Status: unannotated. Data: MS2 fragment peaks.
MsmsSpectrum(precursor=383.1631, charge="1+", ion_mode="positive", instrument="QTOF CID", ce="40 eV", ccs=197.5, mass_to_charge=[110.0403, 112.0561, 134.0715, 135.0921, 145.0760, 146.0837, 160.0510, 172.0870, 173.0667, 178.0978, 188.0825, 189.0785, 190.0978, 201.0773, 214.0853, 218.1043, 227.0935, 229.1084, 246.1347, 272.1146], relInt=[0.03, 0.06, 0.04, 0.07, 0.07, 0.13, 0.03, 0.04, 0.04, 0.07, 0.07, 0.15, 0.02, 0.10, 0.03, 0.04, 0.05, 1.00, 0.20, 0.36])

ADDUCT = [M+H]+
NEUTRAL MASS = 382.1554
PRECURSOR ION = C19H20FN6O2+
FORMULA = C19H19FN6O2
GROUPS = aniline nitrogen; urea; benzene ring; pyridine; pyrrolidine; aryl fluoride
SMILES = Cc1noc(-c2cccnc2N2CCC(NC(=O)Nc3ccc(F)cc3)C2)n1
